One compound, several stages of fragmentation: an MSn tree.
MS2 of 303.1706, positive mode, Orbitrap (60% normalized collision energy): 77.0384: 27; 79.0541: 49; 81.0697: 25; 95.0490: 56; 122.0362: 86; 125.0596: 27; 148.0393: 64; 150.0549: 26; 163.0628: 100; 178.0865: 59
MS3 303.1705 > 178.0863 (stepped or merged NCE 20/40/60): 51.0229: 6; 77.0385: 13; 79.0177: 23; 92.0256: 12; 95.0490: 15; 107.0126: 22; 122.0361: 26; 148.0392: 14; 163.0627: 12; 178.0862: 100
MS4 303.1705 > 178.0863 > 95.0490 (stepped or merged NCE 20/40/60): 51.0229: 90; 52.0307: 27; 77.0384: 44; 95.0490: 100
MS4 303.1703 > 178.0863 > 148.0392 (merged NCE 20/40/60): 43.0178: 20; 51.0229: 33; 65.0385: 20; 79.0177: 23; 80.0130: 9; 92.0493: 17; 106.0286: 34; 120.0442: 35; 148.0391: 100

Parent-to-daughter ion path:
C17H23N2O3+ -(C7H11NO)-> C10H12NO2+ -(C4H5NO)-> C6H7O+
C17H23N2O3+ -(C7H11NO)-> C10H12NO2+ -(C2H6)-> C8H6NO2+
1. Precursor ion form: [M+H]+
2. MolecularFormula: C17H22N2O3
3. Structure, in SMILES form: COc1ccc(C(C)=NNC(=O)C2CC23CCC3)c(OC)c1
4. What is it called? N'-[1-(2,4-dimethoxyphenyl)ethylidene]spiro[2.3]hexane-1-carbohydrazide
